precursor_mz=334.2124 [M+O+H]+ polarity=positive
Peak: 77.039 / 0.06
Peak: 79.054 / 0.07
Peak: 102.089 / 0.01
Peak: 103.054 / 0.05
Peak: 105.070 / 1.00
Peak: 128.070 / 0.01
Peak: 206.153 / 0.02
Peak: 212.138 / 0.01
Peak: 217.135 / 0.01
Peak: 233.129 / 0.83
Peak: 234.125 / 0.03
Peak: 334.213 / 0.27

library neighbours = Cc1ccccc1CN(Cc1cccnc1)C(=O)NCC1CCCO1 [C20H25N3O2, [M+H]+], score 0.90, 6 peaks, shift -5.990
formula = C18H27N3O2
precursor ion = C18H28N3O3+
fragments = 105.070 C8H9+; 103.054 C8H7+; 79.054 C6H7+; 77.039 C6H5+
diagnostic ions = 77.039 = phenyl
smiles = Cc1ccc(CN2CCC(NC(=O)N3CCC(O)CC3)C2)cc1
name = 4-hydroxy-N-{1-[(4-methylphenyl)methyl]pyrrolidin-3-yl}piperidine-1-carboxamide
instrument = Bruker timsTOF Pro 2
collision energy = 20/40/60 eV combined
ccs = 185.8
